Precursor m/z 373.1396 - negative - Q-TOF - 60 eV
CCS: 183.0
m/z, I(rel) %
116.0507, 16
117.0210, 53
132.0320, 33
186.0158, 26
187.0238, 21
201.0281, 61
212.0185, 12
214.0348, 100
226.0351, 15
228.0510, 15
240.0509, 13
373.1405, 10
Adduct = [M-H]-
Formula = C18H17F3N6
Groups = aniline nitrogen; benzene ring; imidazole; pyrimidine; trifluoromethyl
Smiles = FC(F)(F)c1nc(N2CCCN3c4ccccc4CC3C2)c2nc[nH]c2n1
